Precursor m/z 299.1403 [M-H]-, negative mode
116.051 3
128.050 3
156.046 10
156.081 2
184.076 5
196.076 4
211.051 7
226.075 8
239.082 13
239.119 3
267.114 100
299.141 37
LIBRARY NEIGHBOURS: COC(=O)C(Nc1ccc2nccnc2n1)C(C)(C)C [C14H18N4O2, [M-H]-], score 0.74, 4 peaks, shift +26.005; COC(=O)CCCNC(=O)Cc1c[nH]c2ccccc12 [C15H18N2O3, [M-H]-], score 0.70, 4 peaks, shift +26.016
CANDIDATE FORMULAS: C17H20N2O3 (+0.6 ppm), C15H22F2N2S (+1.3 ppm), C14H24ClF3O (+2.7 ppm), C9H24N4O5S (+2.8 ppm), C12H20F4N2O2 (+4.9 ppm); 33 CHNOPSFCl formulas within 10 ppm
FORMULA: C17H20N2O3
SMILES: COC(=O)C(C)N(C(=O)Cc1c[nH]c2ccccc12)C1CC1
NAME: methyl 2-[N-cyclopropyl-2-(1H-indol-3-yl)acetamido]propanoate
INSTRUMENT: Bruker timsTOF Pro 2
COLLISION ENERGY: 20/40/60 eV combined
CCS: 168.8
